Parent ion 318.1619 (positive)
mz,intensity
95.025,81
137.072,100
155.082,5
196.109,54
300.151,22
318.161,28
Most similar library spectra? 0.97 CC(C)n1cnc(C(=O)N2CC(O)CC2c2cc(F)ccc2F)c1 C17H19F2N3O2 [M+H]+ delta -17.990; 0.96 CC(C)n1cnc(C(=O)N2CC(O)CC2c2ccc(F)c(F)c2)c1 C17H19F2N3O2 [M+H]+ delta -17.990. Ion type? [M+H]+. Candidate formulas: C17H20FN3O2 (+2.1 ppm), C12H26F2NO4P (-6.7 ppm), C11H25ClFN3O4 (+9.0 ppm); 29 CHNOPSFCl formulas within 10 ppm. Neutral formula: C17H20FN3O2. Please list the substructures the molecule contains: amide, alcohol, benzene ring, pyrrolidine, imidazole, aryl fluoride. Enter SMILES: CC(C)n1cnc(C(=O)N2CC(O)CC2c2cccc(F)c2)c1. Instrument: Bruker timsTOF Pro 2. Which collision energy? 20/40/60 eV combined. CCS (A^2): 173.0.
